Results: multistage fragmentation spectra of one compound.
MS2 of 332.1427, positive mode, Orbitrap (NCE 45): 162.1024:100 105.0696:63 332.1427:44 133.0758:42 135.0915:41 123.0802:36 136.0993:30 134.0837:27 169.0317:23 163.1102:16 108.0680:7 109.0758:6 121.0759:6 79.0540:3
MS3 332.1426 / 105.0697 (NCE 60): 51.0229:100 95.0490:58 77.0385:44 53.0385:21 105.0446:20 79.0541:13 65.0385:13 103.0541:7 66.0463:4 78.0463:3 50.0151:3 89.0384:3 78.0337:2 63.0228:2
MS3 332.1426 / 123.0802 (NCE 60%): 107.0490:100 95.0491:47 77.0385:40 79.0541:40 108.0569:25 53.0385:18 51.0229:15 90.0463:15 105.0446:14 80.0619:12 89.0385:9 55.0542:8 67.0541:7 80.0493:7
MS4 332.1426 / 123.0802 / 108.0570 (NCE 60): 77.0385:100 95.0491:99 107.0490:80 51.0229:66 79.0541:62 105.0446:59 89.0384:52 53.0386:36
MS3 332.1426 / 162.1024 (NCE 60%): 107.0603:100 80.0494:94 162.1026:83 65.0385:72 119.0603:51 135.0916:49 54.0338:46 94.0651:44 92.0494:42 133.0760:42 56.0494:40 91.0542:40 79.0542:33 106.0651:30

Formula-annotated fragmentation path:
C17H22N3O2S+, minus C9H13N3O2S gives C8H9+
C17H22N3O2S+, minus C8H10O2S gives C9H12N3+
Adduct	[M+H]+
Formula	C17H21N3O2S
Smiles	C1CCc2c1nn1c2CN(S(=O)(=O)c2cc(C)ccc2C)CC1
